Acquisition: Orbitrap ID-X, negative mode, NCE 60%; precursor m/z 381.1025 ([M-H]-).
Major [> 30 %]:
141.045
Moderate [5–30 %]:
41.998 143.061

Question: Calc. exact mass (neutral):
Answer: 382.1100
Question: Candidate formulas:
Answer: C19H18N4O3S (-0.5 ppm), C13H25F3O5S2 (+0.6 ppm), C16H19FN4O4S (-3.5 ppm), C14H13F3N8O2 (-4.1 ppm); 70 CHNOPSFCl formulas within 5 ppm
Question: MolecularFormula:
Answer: C19H18N4O3S
Question: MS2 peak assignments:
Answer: 41.998 CNO-
Question: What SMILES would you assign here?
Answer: NC(=O)C1CCN(S(=O)(=O)c2cnn(-c3ccccc3)c2)c2ccccc21
